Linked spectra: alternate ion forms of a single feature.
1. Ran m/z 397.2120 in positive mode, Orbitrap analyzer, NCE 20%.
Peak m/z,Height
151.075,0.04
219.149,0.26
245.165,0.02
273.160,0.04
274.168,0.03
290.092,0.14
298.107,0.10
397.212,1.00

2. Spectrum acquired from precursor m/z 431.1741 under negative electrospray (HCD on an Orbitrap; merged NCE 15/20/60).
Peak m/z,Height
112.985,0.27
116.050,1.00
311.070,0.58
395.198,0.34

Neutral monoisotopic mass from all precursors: 396.2047 from 397.2120 as [M+H]+; 396.2047 from 431.1741 as [M+Cl]-.
- From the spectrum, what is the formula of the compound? C23H28N2O4
- Fragment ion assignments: from the [M+H]+ precursor, 298.107 C17H16NO4+; 273.160 C16H21N2O2+; 219.149 C13H19N2O+; 151.075 C9H11O2+
- Elucidated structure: COc1ccccc1OC(C)C(=O)Nc1cccc(C(=O)N2CCC(C)CC2)c1
